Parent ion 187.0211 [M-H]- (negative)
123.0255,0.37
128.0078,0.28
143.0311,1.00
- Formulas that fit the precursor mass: C5H11Cl2FN2 (+0.2 ppm), C6H8F4S (+0.5 ppm), C8H6F2O3 (-0.7 ppm)
- State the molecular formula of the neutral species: C8H6F2O3
- Moieties: carboxylic acid; methoxy; benzene ring; aryl fluoride
- Tentative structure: O=C(O)c1c(F)ccc(OC)c1F
- Known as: 2,6-Difluoro-3-methoxybenzoic acid
- Instrument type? Orbitrap ID-X
- Which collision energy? stepped or merged NCE 20/30/60
